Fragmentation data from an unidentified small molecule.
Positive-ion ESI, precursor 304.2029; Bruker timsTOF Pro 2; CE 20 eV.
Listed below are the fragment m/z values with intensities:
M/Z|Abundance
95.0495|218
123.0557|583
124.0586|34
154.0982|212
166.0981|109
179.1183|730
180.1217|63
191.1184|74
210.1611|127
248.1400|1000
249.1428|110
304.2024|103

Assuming [M+H]+, subtracting the adduct gives 304.2029 - 1.0073 = 303.1956 Da for the neutral.
Within 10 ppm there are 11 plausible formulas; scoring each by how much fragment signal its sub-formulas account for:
C14H26FN3O3 -0.6 ppm, 17%
C17H25N3O2 +3.1 ppm, 94%
C12H26ClN7 +5.9 ppm, 21%
C10H22FN9O +8.2 ppm, 59%
The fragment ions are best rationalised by C17H25N3O2 (delta +3.1 ppm, RDBE 7).
Going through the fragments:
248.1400 C13H18N3O2+, loss of butene (C4H8)
179.1183 C10H15N2O+, loss of C7H11NO
154.0982 C7H12N3O+, loss of C10H14O
123.0557 C6H7N2O+, loss of C11H19NO
95.0495 C6H7O+, loss of C11H19N3O
Observed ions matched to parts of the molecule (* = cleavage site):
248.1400 *n1ncc(C(=O)N(C)Cc2ccoc2C)c1CC
179.1183 *C(=O)c1cnn(C(C)(C)C)c1CC
154.0982 *N(C)C(=O)c1cnn(*)c1CC
123.0557 *C(=O)c1cnn(*)c1CC
Pretty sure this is CCc1c(C(=O)N(C)Cc2ccoc2C)cnn1C(C)(C)C - formula checks out as C17H25N3O2.
